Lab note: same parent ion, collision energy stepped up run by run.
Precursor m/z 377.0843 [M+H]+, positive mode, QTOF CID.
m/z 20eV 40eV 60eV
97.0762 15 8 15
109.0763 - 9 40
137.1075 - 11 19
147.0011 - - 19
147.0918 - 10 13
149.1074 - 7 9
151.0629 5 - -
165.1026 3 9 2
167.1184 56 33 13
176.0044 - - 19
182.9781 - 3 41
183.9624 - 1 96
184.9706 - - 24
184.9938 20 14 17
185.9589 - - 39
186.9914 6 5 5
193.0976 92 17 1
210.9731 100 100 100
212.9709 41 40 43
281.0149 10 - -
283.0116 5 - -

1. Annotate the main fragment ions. 210.9731 C8H4ClN2OS+, 193.0976 C10H13N2O2+, 184.9938 C7H6ClN2S+, 182.9781 C7H4ClN2S+, 167.1184 C9H15N2O+, 147.0918 C9H11N2+, 147.0011 C7H3N2S+, 137.1075 C8H13N2+
2. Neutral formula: C17H17ClN4O2S
3. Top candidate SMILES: Cc1c(C2OCCC2C(=O)Nc2nc3ccc(Cl)cc3s2)cnn1C
